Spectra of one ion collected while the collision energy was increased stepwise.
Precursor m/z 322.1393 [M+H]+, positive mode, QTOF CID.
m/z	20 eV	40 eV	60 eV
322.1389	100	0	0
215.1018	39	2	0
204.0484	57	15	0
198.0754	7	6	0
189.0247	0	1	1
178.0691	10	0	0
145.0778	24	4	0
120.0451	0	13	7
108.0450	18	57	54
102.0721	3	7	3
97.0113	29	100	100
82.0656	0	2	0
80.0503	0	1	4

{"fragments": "215.1018 C10H16FN2S+; 204.0484 C11H10NOS+; 145.0778 C6H10FN2O+; 120.0451 C7H6NO+; 108.0450 C6H6NO+", "formula": "C16H20FN3OS", "smiles": "Cc1[nH]ccc1C(=O)NCC1CC(F)CN1Cc1cccs1", "name": "N-{[(2S,4S)-4-fluoro-1-[(thiophen-2-yl)methyl]pyrrolidin-2-yl]methyl}-2-methyl-1H-pyrrole-3-carboxamide"}
